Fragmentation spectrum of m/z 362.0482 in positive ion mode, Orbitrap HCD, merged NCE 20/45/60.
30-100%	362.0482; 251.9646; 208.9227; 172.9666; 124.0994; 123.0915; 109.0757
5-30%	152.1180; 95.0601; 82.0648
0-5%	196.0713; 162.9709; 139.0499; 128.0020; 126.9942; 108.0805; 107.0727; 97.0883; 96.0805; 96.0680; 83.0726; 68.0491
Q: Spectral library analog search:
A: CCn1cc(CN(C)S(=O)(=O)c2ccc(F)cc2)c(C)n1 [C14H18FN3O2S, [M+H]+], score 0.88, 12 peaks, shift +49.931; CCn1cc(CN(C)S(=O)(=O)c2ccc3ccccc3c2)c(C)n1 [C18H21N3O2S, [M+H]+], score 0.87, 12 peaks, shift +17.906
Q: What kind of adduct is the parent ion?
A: [M+H]+
Q: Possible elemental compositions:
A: C10H15ClF2N3O5P (+0.9 ppm), C12H15N3O6S2 (+1.9 ppm), C14H17Cl2N3O2S (-2.6 ppm), C15H11F4NO3S (+3.7 ppm); 69 CHNOPSFCl formulas within 5 ppm
Q: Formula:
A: C14H17Cl2N3O2S
Q: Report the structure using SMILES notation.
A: Cc1c(CN(C)S(=O)(=O)c2cc(Cl)ccc2Cl)cnn1CC
Q: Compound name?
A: 2,5-dichloro-N-[(1-ethyl-5-methyl-1H-pyrazol-4-yl)methyl]-N-methylbenzenesulfonamide
